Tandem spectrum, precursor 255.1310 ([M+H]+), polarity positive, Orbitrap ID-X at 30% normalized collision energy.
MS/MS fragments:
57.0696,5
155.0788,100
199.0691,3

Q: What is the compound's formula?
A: C10H17F3N2O2
Q: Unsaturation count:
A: 2
Q: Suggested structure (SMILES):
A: CC(C)(C)OC(=O)N1CCNC(C(F)(F)F)C1
